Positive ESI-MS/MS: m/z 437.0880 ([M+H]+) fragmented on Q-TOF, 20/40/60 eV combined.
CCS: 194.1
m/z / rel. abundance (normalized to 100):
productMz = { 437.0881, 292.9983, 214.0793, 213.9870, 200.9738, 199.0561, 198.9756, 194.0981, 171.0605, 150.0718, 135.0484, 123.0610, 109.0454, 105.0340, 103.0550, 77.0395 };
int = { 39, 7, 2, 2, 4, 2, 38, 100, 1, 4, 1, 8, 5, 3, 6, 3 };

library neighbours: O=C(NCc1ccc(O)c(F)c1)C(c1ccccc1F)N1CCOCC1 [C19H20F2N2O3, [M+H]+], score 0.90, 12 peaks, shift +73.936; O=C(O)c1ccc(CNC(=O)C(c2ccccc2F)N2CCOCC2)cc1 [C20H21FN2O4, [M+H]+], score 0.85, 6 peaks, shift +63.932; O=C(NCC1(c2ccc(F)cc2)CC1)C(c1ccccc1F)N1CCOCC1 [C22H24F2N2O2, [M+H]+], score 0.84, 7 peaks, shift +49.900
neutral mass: 436.0798
formula: C20H22BrFN2O3
fragments: 198.9756 C8H8BrO+, 194.0981 C11H13FNO+, 150.0718 C9H9FN+, 109.0454 C7H6F+
smiles: COc1ccc(CNC(=O)C(c2ccccc2F)N2CCOCC2)cc1Br
name: N-[(3-bromo-4-methoxyphenyl)methyl]-2-(2-fluorophenyl)-2-(morpholin-4-yl)acetamide
